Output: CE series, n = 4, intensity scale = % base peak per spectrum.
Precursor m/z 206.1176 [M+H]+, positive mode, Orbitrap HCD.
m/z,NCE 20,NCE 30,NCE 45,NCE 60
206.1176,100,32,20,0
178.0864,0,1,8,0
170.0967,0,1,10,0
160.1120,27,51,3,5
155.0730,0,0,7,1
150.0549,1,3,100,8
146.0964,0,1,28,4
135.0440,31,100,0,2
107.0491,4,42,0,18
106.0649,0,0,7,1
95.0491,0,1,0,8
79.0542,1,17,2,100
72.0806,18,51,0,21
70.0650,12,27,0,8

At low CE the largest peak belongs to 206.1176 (C12H16NO2+); by high CE, 79.0542 (C6H7+) is largest.
Fragments	170.0967 C12H12N+, 160.1120 C11H14N+, 150.0549 C8H8NO2+, 146.0964 C10H12N+, 135.0440 C8H7O2+, 107.0491 C7H7O+, 79.0542 C6H7+, 72.0806 C4H10N+
Formula	C12H15NO2
Smiles	O=C(O)C(c1ccccc1)N1CCCC1
